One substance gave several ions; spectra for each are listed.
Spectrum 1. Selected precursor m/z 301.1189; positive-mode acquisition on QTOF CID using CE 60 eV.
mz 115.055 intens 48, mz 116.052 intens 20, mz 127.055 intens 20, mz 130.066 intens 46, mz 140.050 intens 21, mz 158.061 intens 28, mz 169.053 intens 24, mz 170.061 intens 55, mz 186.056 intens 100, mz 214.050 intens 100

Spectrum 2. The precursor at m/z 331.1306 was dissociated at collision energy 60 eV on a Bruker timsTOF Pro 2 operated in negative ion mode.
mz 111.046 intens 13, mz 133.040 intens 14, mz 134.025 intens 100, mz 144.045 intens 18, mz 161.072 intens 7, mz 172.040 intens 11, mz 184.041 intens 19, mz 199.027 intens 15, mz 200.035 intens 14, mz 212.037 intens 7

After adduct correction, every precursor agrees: 332.1378 from 301.1189 as [M+H-CH3OH]+; 332.1379 from 331.1306 as [M-H]-.
{"formula": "C17H20N2O5", "fragments": "from the [M-H]- precursor, 199.027 C11H5NO3-; 184.041 C11H6NO2-; 144.045 C9H6NO-; 134.025 C7H4NO2-; 133.040 C7H5N2O-", "smiles": "CCNC(=O)COc1cccc(NC(=O)c2ccc(COC)o2)c1"}
